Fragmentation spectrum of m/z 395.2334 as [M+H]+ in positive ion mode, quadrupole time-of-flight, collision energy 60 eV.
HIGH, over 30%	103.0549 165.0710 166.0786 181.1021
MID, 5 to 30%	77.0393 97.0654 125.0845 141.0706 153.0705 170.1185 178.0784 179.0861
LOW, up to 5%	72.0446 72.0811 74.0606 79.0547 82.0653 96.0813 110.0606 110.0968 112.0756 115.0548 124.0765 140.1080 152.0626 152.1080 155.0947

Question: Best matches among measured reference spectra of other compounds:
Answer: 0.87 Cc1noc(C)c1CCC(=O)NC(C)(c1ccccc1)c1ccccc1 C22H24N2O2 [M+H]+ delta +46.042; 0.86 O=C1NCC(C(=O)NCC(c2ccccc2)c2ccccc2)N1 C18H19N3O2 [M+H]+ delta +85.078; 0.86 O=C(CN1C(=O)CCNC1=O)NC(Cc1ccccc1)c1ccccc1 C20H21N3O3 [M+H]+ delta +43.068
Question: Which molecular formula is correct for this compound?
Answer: C24H30N2O3
Question: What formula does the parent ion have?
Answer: C24H31N2O3+
Question: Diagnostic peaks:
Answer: 77.0393 = phenyl
Question: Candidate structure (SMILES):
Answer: c1cccc(C(Cc2ccccc2)NC(=O)CN2CCOC3(CCOCC3)C2)c1
Question: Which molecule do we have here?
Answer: 2-{1,9-dioxa-4-azaspiro[5.5]undecan-4-yl}-N-(1,2-diphenylethyl)acetamide
